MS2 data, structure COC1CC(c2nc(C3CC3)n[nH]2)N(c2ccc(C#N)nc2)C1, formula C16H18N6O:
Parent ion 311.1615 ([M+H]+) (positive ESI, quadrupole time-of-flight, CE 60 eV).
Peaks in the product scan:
{78.034, 142}[C5H4N+] {90.035, 236}[C6H4N+] {103.030, 155}[C6H3N2+] {104.038, 360}[C6H4N2+] {105.045, 182}[C6H5N2+] {116.050, 266} {117.046, 999}[C7H5N2+] {132.056, 472}[C7H6N3+] {142.052, 183}[C9H6N2+] {143.060, 469}[C9H7N2+] {144.056, 749}[C8H6N3+] {170.072, 996}[C10H8N3+]
Collision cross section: 179.9
